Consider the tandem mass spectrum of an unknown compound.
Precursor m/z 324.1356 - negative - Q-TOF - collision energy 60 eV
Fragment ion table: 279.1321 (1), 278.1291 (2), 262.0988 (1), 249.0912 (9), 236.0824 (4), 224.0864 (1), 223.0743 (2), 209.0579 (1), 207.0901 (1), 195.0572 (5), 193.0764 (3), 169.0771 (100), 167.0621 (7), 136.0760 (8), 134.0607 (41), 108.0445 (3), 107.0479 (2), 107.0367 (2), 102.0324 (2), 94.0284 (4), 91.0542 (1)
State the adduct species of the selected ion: [M-H]-. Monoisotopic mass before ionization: 325.1426. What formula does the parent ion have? C18H18N3O3-. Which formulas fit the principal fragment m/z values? 236.0824 C14H10N3O-; 195.0572 C12H7N2O-; 169.0771 C11H9N2-; 167.0621 C11H7N2-; 94.0284 C5H4NO-. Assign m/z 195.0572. C12H7N2O-. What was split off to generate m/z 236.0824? C4H8O2. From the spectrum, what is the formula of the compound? C18H19N3O3. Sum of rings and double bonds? 11. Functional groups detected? carboxylic acid; amide; benzene ring; piperidine; pyrimidine. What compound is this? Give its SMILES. Cc1nc(-c2ccccc2)ncc1C(=O)N1CCCCC1C(=O)O.
